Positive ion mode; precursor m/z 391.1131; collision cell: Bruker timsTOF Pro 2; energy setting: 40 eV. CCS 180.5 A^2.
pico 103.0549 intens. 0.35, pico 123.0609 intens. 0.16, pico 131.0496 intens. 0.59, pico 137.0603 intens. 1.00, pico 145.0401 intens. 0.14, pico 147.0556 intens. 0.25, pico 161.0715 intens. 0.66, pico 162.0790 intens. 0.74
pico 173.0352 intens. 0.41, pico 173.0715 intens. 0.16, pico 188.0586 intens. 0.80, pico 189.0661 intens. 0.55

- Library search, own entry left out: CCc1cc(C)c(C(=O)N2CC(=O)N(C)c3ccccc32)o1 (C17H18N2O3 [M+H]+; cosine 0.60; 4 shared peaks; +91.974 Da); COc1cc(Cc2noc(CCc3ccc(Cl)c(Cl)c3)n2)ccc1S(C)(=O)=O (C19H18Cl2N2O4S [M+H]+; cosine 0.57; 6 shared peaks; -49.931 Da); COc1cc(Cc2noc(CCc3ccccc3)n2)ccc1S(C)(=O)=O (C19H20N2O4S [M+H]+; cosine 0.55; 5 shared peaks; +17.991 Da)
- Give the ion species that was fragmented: [M+H]+
- Exact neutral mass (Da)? 390.1050
- What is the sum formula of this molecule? C19H19FN2O4S
- Structure, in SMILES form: COc1cc(Cc2noc(C(F)Cc3ccccc3)n2)ccc1S(C)(=O)=O
